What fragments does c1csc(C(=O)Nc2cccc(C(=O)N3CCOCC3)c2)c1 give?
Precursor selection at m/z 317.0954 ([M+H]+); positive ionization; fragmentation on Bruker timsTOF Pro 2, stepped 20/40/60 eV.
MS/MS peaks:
110.991 49 [C5H3OS+]
169.053 8 [C11H7NO+]
170.060 4 [C11H8NO+]
184.022 8 [C11H6NS+]
201.025 4 [C11H7NOS+]
202.032 6 [C11H8NOS+]
230.028 100 [C12H8NO2S+]
317.096 22 [C16H17N2O3S+]
Collision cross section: 175.0
